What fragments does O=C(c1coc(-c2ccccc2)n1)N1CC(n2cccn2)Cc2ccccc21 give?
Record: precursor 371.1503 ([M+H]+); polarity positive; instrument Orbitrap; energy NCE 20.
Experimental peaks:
105.0336:85 130.0653:59[C9H8N+] 132.0809:999[C9H10N+] 182.0604:90 190.0501:290 240.0772:102 285.1029:38[C19H13N2O+] 303.1134:731[C19H15N2O2+] 371.1504:256[C22H19N4O2+]
